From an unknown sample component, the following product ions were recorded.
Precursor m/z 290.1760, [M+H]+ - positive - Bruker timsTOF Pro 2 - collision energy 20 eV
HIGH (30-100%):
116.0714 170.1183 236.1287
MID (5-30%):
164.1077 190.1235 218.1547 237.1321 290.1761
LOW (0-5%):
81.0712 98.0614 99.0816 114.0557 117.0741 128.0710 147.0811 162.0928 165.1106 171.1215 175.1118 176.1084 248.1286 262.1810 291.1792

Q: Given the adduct [M+H]+, what is the neutral mass? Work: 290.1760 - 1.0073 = 289.1687 Da.
10 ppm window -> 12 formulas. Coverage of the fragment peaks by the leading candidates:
C14H24FNO4 -0.7 ppm, 55%
C17H23NO3 +3.2 ppm, 92%
C11H24N5O2P +6.8 ppm, 89%
C14H27NO3S -8.4 ppm, 55%
C10H20FN7O2 +8.6 ppm, 92%
Tied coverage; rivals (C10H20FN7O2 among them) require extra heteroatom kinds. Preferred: C17H23NO3, +3.2 ppm, RDBE 7.
Working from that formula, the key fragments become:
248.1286 C14H18NO3+, loss of C3H6
236.1287 C13H18NO3+, loss of C4H6
218.1547 C14H20NO+, loss of C3H4O2
190.1235 C12H16NO+, loss of C5H8O2
176.1084 C11H14NO+, loss of C6H10O2
170.1183 C9H16NO2+, loss of C8H8O
164.1077 C10H14NO+, loss of C7H10O2
162.0928 C10H12NO+, loss of C7H12O2
116.0714 C5H10NO2+, loss of C12H14O
Fragments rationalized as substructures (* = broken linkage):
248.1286 *COC(C)C(=O)N1CCOc2ccc(C)cc2C1
236.1287 *OC(C)C(=O)N1CCOc2ccc(C)cc2C1
164.1077 *N1CCOc2ccc(C)cc2C1
162.0928 *N1CCOc2ccc(C)cc2C1
Best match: 2-(cyclopropylmethoxy)-1-(7-methyl-2,3,4,5-tetrahydro-1,4-benzoxazepin-4-yl)propan-1-one (C17H23NO3), SMILES Cc1ccc2c(c1)CN(C(=O)C(C)OCC1CC1)CCO2
